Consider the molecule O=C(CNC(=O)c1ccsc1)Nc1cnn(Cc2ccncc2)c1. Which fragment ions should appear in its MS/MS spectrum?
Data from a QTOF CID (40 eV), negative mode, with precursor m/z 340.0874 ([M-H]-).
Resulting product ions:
81.034|75
83.001|27
108.021|999
122.007|33
138.003|100
164.035|42
165.998|184
256.084|63
Collision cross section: 189.3
